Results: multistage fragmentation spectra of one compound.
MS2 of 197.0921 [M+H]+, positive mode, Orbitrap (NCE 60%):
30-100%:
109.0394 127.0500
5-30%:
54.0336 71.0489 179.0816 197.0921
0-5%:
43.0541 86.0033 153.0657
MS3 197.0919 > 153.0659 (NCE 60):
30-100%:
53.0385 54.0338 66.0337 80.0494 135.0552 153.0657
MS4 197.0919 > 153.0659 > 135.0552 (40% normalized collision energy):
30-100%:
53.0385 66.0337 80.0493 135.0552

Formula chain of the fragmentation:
C9H13N2O3+ -(C2H4O)-> C7H9N2O2+ -(H2O)-> C7H7N2O+
1. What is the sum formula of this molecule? C9H12N2O3
2. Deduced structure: C1(c2cc(C(=O)O)nn2C)CCCO1
